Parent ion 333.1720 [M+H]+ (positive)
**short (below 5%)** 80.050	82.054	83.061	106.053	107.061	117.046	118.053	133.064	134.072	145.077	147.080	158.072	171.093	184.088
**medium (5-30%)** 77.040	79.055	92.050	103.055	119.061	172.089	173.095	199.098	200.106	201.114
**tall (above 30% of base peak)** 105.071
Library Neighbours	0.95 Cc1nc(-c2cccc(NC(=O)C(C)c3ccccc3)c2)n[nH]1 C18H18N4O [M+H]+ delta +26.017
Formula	C20H20N4O
Fragments	201.114 C11H13N4+, 199.098 C11H11N4+, 172.089 C10H10N3+, 105.071 C8H9+, 103.055 C8H7+, 92.050 C6H6N+, 79.055 C6H7+, 77.040 C6H5+
Diagnostic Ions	77.040 = phenyl
Smiles	c1ccccc1C(C)C(=O)Nc1cccc(-c2nc(C3CC3)n[nH]2)c1
Instrument	Bruker timsTOF Pro 2
Collision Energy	60 eV
Ccs	192.2
